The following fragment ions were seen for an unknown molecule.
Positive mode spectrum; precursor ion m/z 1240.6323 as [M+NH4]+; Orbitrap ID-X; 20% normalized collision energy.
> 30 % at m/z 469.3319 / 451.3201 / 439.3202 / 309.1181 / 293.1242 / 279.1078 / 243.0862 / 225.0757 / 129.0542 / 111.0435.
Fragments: 279.1078 C11H19O8+, 243.0862 C11H15O6+, 111.0435 C6H7O2+
Formula: C58H94O27
Rdbe: 12
Name: Mi-saponin A
Smiles: OC1CC2(C)C(CC=C3C4CC(C)(C)CCC4(C(=O)OC4OCC(O)C(O)C4OC4OC(C)C(OC5OCC(O)C(OC6OC(C)C(O)C(O)C6O)C5O)C(O)C4O)CCC32C)C2(C)CC(O)C(OC3OC(CO)C(O)C(O)C3O)C(C)(CO)C12
